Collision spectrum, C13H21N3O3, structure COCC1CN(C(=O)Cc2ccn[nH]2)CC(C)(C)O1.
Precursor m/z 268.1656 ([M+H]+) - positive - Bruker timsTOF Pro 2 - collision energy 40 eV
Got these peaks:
INTENSE (> 30 %) at m/z 81.0456.
MODERATE (5–30 %) at m/z 84.0815,86.0973,109.0400,110.0968,128.1080,135.0926,160.1339.
FAINT (≤ 5 %) at m/z 71.0497,82.0657,94.0658,108.0812.
